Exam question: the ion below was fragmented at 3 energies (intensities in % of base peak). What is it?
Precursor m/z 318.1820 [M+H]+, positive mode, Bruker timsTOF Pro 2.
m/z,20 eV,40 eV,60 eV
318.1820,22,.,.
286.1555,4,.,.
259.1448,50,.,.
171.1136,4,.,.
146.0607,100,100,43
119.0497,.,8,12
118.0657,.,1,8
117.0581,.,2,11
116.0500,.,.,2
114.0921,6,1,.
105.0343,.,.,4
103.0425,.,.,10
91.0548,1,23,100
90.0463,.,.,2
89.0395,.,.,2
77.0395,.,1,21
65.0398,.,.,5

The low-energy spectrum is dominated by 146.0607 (C9H8NO+), the high-energy spectrum by 91.0548 (C7H7+).
Candidate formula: C17H23N3O3. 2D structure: C(OC)C1(C(=O)NC)CCCN1Cc1ccc(OC)c(C#N)c1.
